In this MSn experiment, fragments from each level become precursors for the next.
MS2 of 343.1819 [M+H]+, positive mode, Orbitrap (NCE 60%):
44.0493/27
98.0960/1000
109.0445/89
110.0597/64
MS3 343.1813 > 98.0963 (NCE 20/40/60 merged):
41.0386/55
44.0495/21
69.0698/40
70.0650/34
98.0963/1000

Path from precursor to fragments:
C20H24FN2O2+ -(C14H12FNO2)-> C6H12N+
Formula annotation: C20H23FN2O2
SMILES: Cc1cccnc1OCC1CCN(C(=O)Cc2ccc(F)cc2)CC1
